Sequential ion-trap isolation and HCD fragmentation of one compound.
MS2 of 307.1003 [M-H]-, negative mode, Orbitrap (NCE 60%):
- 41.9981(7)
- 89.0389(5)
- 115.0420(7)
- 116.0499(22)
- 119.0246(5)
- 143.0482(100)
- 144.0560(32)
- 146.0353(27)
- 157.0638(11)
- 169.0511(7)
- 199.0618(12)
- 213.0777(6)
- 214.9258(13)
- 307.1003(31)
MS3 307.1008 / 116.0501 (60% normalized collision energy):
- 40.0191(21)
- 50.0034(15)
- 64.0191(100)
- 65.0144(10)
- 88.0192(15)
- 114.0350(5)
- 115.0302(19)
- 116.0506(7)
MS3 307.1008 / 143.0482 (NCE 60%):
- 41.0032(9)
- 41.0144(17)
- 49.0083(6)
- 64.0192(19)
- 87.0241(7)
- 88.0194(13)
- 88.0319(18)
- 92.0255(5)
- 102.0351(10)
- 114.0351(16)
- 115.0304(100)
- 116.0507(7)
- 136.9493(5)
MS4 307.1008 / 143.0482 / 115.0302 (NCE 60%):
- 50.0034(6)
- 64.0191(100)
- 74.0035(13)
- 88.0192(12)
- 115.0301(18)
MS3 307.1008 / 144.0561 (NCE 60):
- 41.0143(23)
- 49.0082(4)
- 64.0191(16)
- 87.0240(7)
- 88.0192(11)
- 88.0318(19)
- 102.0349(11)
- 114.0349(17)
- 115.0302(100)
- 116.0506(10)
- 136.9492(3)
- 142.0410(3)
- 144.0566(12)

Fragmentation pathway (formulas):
C14H13F2N4O2-, minus C6H7F2N3O2 gives C8H6N-
C14H13F2N4O2-, minus C6H8F2NO2 gives C8H5N3-, minus CH2N gives C7H3N2-
C14H13F2N4O2-, minus C6H7F2NO2 gives C8H6N3-
Formula: C14H14F2N4O2. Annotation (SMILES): C1CN(C(=O)c2ccc(-c3ncn[nH]3)cc2)CC(C(F)F)O1.
